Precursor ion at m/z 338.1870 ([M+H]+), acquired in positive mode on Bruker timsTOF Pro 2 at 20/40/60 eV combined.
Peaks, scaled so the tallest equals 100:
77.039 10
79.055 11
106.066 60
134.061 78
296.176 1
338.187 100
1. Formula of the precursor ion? C20H24N3O2+
2. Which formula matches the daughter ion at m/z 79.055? C6H7+
3. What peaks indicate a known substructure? 77.039 = phenyl
4. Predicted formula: C20H23N3O2
5. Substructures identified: amide, benzene ring, pyridine
6. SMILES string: CC(=O)N1CC(C)CN(C(=O)c2ccc(C)nc2C)c2ccccc21
7. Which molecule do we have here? 1-[5-(2,6-dimethylpyridine-3-carbonyl)-3-methyl-2,3,4,5-tetrahydro-1H-1,5-benzodiazepin-1-yl]ethan-1-one
